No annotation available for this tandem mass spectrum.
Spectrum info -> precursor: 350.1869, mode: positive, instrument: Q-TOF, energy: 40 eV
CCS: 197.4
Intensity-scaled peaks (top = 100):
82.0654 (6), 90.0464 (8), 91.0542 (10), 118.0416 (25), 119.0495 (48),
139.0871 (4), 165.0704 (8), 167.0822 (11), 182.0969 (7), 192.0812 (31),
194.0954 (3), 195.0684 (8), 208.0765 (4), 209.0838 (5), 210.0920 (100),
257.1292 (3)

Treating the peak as [M+H]+ leaves a neutral of 350.1869 - 1.0073 = 349.1796 Da.
My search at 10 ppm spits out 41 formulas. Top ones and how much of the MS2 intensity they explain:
C12H25FN7O2P +1.4 ppm, 94%
C21H23N3O2 +1.7 ppm, 99%
C11H21F2N9O2 +2.9 ppm, 94%
Scoring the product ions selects C21H23N3O2 (mass error +1.7 ppm, RDBE 12).
The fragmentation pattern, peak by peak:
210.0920 C14H12NO+, loss of C7H12N2O
192.0812 C14H10N+, loss of C7H14N2O2
119.0495 C8H7O+, loss of C13H17N3O
91.0542 C7H7+, loss of C14H17N3O2; benzyl/tropylium
90.0464 C7H6+, loss of C14H18N3O2
Solution: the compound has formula C21H23N3O2 and SMILES C(=O)(Nc1ccccc1)c1cccc(CN2CCC3C(=O)NCC3C2)c1.
